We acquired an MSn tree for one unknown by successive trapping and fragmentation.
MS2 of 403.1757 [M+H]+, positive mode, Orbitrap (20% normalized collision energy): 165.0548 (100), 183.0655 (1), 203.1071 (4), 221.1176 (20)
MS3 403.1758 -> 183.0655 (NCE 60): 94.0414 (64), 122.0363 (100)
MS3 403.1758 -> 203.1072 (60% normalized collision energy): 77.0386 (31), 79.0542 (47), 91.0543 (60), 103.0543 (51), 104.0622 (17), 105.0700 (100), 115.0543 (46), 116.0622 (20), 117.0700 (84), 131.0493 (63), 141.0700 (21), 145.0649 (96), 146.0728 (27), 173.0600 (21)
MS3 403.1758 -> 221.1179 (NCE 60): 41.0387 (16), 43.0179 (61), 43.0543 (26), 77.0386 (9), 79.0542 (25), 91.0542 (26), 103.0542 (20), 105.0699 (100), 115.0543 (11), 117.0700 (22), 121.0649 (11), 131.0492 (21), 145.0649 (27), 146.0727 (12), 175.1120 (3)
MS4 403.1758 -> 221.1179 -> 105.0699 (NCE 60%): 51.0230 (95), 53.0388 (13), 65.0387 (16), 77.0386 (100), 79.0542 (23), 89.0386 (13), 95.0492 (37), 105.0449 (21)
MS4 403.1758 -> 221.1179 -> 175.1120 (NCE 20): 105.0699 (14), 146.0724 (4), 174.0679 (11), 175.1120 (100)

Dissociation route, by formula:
C22H27O7+ -(C13H16O3)-> C9H11O4+
C22H27O7+ -(C9H12O5)-> C13H15O2+
C22H27O7+ -(C9H10O4)-> C13H17O3+ -(C5H8O3)-> C8H9+
C22H27O7+ -(C9H10O4)-> C13H17O3+ -(CH2O2)-> C12H15O+
1. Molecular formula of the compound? C22H26O7
2. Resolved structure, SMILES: c1(O)cc(OC)cc(C)c1C(=O)OC1CC2=C(COC(CCC)=C2)C(=O)C1(C)O
